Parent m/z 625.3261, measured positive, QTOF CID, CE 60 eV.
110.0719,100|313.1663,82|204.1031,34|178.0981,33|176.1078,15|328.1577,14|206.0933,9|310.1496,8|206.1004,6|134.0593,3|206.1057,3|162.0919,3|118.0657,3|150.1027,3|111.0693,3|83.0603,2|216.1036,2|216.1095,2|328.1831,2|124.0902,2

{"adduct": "[2M+H]+", "formula": "C17H20N4O2", "fragments": "313.1663 C17H21N4O2+, 206.0933 C10H12N3O2+, 204.1031 C12H14NO2+, 178.0981 C9H12N3O+, 176.1078 C11H14NO+, 134.0593 C8H8NO+, 110.0719 C5H8N3+", "smiles": "Cc1ccccc1NC(=O)C1CCC(=O)N(c2cnn(C)c2)C1"}
